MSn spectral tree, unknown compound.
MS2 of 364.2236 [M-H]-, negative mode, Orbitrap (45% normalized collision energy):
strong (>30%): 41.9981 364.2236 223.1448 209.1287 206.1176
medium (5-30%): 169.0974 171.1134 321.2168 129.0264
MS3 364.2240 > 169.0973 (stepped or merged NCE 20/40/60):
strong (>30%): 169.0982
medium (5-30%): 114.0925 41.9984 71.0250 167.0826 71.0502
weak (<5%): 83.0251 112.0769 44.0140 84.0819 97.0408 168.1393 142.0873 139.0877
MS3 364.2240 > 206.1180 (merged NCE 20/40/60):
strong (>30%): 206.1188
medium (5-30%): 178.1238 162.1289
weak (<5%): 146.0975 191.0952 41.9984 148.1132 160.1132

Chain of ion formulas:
C19H30N3O4- -(C11H17NO2)-> C8H13N2O2-
C19H30N3O4- -(C7H14N2O2)-> C12H16NO2-
Which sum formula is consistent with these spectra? C19H31N3O4
Structural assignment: CC1CC(C)(C)CC2(C1)NC(=O)N(CC(=O)NC(C)(CO)C1CC1)C2=O
